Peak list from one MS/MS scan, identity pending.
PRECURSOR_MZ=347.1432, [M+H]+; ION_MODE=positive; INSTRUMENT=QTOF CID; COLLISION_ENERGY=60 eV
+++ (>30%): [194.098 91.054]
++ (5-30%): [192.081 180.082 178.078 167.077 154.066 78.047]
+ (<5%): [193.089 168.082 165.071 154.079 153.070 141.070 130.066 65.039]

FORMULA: C18H22N2O3S
GROUPS: tertiary amine, aniline nitrogen, sulfonamide, benzene ring, morpholine
SMILES: O=S(=O)(Cc1ccccc1)Nc1cccc(CN2CCOCC2)c1
NAME: N-{3-[(morpholin-4-yl)methyl]phenyl}-1-phenylmethanesulfonamide
